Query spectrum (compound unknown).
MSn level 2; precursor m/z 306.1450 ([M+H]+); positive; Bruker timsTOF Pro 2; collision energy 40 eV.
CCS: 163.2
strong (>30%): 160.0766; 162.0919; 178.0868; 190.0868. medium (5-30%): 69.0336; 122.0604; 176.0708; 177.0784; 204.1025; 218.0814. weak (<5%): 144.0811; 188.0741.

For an [M+H]+ ion, the uncharged species has mass 306.1450 - 1.0073 = 305.1377 Da.
Accurate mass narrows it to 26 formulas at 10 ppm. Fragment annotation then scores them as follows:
C15H19N3O4 +0.5 ppm, 99%
C9H20N7O3P +3.9 ppm, 96%
C13H18F3N3O2 +8.6 ppm, 55%
C11H15N9O2 +9.3 ppm, 94%
Since C15H19N3O4 explains more fragment intensity than any rival, it was chosen (+0.5 ppm, RDBE 8).
Peak-by-peak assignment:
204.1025 C12H14NO2+, loss of C3H6N2O2
190.0868 C11H12NO2+, loss of C4H8N2O2
178.0868 C10H12NO2+, loss of C5H8N2O2
176.0708 C10H10NO2+, loss of C5H10N2O2
162.0919 C10H12NO+, loss of C5H8N2O3
160.0766 C10H10NO+, loss of C5H10N2O3
122.0604 C7H8NO+, loss of C8H12N2O3
Substructure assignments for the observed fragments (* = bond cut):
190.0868 *COc1ccc(N2CCCC2=O)cc1
178.0868 *Oc1ccc(N2CCCC2=O)cc1
176.0708 *Oc1ccc(N2CCCC2=O)cc1
162.0919 *c1ccc(N2CCCC2=O)cc1
Conclusion: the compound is CC(NC(=O)COc1ccc(N2CCCC2=O)cc1)C(N)=O, formula C15H19N3O4.
